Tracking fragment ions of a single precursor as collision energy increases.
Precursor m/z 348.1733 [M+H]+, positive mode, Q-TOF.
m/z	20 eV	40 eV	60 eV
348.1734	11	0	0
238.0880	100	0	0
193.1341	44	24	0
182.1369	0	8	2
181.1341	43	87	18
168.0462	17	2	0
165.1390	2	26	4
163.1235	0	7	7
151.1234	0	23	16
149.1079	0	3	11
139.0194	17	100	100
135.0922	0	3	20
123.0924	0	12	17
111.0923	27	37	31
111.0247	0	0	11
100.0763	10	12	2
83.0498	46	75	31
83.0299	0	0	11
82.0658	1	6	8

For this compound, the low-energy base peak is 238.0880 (C12H13FNO3+) and the high-energy base peak is 139.0194 (C7H4FO2+).
Fragments	238.0880 C12H13FNO3+, 193.1341 C11H17N2O+, 181.1341 C10H17N2O+, 168.0462 C8H7FNO2+, 165.1390 C10H17N2+, 151.1234 C9H15N2+, 139.0194 C7H4FO2+, 135.0922 C8H11N2+
Formula	C18H22FN3O3
Smiles	Cc1nn(C)c(C)c1C1OCCC1CNC(=O)c1ccc(F)cc1O
